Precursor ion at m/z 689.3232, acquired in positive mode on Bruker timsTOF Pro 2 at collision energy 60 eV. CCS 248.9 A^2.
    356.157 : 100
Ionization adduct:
[2M+Na]+
Anyone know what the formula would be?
C15H22F3N3O2
